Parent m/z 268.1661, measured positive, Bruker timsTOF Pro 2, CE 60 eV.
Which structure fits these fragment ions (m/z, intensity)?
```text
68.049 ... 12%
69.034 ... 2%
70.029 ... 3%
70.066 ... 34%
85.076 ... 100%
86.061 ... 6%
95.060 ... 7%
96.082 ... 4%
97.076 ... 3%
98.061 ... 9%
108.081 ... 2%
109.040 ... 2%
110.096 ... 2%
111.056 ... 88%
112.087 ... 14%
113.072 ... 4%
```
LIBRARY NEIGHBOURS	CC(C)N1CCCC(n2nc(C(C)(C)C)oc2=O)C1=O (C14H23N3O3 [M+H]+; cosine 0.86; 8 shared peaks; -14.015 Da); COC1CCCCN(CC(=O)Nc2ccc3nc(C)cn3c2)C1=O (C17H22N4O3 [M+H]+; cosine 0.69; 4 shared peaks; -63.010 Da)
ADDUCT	[M+H]+
NEUTRAL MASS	267.1583
FORMULA	C13H21N3O3
FRAGMENTS	111.056 C5H7N2O+, 85.076 C4H9N2+, 70.066 C4H8N+
SMILES	C1(=O)C(n2nc(CCC)oc2=O)CCCN1C(C)C
